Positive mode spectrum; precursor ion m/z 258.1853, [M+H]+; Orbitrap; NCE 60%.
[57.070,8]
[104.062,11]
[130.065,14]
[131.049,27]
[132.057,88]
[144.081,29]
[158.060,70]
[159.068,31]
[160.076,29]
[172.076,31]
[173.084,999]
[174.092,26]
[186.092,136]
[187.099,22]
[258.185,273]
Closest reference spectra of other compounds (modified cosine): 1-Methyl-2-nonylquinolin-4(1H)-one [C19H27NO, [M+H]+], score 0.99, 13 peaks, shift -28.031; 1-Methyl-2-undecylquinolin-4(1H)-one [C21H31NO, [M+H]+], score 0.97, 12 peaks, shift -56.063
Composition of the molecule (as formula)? C17H23NO
Identify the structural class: Organoheterocyclic compounds > Quinolines and derivatives
Give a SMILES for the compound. CCCCCCCc1cc(=O)c2ccccc2n1C
Substance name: Schinifoline
Which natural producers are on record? Zanthoxylum schinifolium, Zanthoxylum simulans
